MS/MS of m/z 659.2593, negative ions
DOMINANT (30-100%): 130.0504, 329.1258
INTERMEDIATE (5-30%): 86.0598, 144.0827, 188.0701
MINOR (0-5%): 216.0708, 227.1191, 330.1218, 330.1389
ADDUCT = [2M-H]-
FORMULA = C16H18N4O4
PRECURSOR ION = C32H35N8O8-
NAME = 4-[2-(5-methyl-1-phenyl-1H-1,2,3-triazol-4-yl)acetyl]morpholine-3-carboxylic acid
SMILES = OC(=O)C1COCCN1C(=O)Cc1nnn(-c2ccccc2)c1C
INSTRUMENT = Bruker timsTOF Pro 2
COLLISION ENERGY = 40 eV
CCS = 240.9
